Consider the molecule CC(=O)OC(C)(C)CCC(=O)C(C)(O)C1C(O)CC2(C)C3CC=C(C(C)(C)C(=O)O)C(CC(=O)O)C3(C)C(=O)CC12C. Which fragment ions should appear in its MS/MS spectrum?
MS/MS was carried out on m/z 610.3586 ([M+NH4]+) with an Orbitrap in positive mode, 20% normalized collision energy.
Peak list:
> 30 %: [113.096 469.295 487.305 533.311]
5–30 %: [167.106 185.117 203.107 277.180 295.190 299.055 329.211 433.274 451.284 497.290 515.301]
≤ 5 %: [279.159 303.194 311.200 437.268]
